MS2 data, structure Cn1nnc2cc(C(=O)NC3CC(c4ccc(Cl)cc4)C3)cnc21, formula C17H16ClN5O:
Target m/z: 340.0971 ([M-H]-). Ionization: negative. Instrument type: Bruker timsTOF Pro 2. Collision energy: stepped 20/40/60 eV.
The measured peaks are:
340.097 100 C17H15ClN5O-
90.022 44
202.073 42 C9H8N5O-
133.052 27 C6H5N4-
104.038 17
312.092 2
CCS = 198.8
